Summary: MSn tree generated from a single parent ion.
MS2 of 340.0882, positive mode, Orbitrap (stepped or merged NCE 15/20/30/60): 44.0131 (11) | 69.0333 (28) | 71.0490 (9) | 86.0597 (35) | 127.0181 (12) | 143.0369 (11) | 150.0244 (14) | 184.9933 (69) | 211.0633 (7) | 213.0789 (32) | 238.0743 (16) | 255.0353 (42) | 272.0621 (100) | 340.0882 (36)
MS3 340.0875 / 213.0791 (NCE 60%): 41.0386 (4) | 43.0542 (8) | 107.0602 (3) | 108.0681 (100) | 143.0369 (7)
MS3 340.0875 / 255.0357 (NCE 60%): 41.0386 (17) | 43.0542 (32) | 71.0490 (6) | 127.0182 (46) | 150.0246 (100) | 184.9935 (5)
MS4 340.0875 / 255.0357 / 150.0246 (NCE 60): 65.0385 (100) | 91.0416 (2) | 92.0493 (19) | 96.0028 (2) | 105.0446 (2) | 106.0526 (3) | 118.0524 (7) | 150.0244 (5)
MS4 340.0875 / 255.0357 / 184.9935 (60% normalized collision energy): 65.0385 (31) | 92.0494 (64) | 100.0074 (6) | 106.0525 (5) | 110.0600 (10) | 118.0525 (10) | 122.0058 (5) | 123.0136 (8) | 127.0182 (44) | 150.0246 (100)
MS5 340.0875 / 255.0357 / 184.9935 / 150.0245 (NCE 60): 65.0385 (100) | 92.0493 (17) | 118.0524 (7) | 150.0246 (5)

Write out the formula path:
C15H19ClN3O2S+, minus C5H5NOS gives C10H14ClN2O+
C15H19ClN3O2S+, minus C4H7NO gives C11H12ClN2OS+, minus C4H6ClO gives C7H6N2S+
C15H19ClN3O2S+, minus C4H7NO gives C11H12ClN2OS+, minus C4H6O gives C7H6ClN2S+, minus Cl gives C7H6N2S+
Q: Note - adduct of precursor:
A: [M+H]+
Q: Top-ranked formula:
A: C15H18ClN3O2S
Q: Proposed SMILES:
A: CCCC(=O)Nc1ccc(Cl)c(NC(=S)NC(=O)C2CC2)c1
